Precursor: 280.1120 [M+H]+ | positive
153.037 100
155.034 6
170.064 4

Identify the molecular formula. C13H17N3O2S. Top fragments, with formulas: 170.064 C8H12NOS+; 153.037 C8H9OS+. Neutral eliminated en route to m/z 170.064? C5H6N2O. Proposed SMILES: CCc1cc(C(=O)NCCc2nc(C)no2)sc1C. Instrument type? Bruker timsTOF Pro 2. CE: 20 eV. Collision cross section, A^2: 165.9.
